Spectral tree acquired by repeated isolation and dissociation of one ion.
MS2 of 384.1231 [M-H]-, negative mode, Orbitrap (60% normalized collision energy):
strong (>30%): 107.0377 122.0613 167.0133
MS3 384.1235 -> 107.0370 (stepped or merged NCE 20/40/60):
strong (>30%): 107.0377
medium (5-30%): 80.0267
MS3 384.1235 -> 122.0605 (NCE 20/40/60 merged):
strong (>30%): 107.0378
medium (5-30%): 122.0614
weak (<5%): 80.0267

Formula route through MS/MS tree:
C19H19ClN5O2- -(C12H11ClN4O)-> C7H8NO-
- Formula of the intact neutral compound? C19H20ClN5O2
- What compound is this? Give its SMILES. COc1cccc(NC(=O)C2CCN(c3nnc4c(Cl)cccn34)CC2)c1
- Record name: 1-{8-CHLORO-[1,2,4]TRIAZOLO[4,3-A]PYRIDIN-3-YL}-N-(3-METHOXYPHENYL)PIPERIDINE-4-CARBOXAMIDE
